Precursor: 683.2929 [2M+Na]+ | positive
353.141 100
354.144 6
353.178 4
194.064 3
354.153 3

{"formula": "C17H22N4OS", "precursor_ion": "C34H44N8NaO2S2+", "fragments": "353.141 C17H22N4NaOS+", "smiles": "Nc1nc(CSCC(=O)NC2CCCCC2)nc2ccccc12", "instrument": "Bruker timsTOF Pro 2", "collision_energy": "20/40/60 eV combined", "ccs": "253.7"}
